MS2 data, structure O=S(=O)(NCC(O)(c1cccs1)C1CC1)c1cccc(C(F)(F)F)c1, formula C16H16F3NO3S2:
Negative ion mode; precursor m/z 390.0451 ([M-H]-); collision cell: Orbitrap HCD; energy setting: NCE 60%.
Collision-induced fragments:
m/e                RelativeIntensity  annotation
64.9697            81                 HO2S-
82.9955            234
145.0262           1000
160.0371           165
161.0211           70
189.0158           51
208.9879           729
223.9989           165
306.0406           50
